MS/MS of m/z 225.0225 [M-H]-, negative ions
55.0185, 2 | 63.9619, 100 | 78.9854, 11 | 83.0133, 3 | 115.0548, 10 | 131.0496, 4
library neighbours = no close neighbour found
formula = C10H10O4S
smiles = OC(=O)CC1CS(=O)(=O)c2ccccc21
instrument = Orbitrap ID-X
collision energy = NCE 60
